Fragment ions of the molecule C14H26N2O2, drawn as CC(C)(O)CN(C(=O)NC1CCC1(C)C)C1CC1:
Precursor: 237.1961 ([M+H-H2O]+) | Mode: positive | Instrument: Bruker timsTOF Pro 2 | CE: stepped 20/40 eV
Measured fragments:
Ion m/z      I            assignment
70.0645      4            C4H8N+
84.0817      7            C5H10N+
91.0564      6
112.1129     100          C7H14N+
237.1968     42           C14H25N2O+
